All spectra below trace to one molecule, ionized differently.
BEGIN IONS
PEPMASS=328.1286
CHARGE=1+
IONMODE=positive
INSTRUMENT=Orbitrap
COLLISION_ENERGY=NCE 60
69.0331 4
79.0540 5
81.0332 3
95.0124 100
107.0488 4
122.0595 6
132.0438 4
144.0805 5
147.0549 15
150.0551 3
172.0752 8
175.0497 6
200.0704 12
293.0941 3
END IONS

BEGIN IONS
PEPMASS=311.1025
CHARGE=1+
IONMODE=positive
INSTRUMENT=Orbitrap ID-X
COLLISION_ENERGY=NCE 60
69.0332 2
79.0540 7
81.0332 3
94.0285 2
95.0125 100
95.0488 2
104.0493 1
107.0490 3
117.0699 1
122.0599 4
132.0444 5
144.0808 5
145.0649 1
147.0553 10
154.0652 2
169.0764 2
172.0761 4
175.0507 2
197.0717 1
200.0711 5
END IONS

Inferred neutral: 310.0948 from 328.1286 as [M+NH4]+, 310.0952 from 311.1025 as [M+H]+
{"formula": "C17H14N2O4", "fragments": "from the [M+H]+ precursor, 200.0711 C12H10NO2+; 147.0553 C8H7N2O+; 144.0808 C10H10N+; 132.0444 C8H6NO+; 95.0125 C5H3O2+", "smiles": "Cc1ccc(NC(=O)c2ccco2)cc1NC(=O)c1ccco1", "name": "N-[5-(2-furoylamino)-2-methylphenyl]-2-furamide"}
